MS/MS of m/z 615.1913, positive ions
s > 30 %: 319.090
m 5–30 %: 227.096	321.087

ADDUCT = [2M+Na]+
NEUTRAL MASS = 296.1006
FORMULA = C11H18F2N2O3S
PRECURSOR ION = C22H36F4N4NaO6S2+
FRAGMENTS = 227.096 C9H14F2N2NaO+
NAME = 2-{3-[3-(2,2-difluoroethyl)azetidin-1-yl]-3-oxopropyl}-1lambda6,2-thiazolidine-1,1-dione
SMILES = C1CN(CCC(=O)N2CC(CC(F)F)C2)S(=O)(=O)C1
INSTRUMENT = Bruker timsTOF Pro 2
COLLISION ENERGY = 60 eV
CCS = 233.7
